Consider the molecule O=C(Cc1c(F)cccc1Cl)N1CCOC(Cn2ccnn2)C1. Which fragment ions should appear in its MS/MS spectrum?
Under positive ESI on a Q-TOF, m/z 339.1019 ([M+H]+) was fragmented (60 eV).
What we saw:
143.007 100
116.991 4
108.037 6
107.030 11
100.077 3
98.061 3
Ion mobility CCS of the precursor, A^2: 171.0
